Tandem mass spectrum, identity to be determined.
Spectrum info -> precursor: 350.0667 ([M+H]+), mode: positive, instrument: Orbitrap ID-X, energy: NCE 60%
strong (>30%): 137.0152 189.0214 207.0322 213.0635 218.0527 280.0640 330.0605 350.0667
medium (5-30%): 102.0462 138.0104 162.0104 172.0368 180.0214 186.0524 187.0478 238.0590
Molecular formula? C17H11ClF3N3
Molecular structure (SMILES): FC(F)(F)c1ccc(Nc2nccc(-c3cccc(Cl)c3)n2)cc1
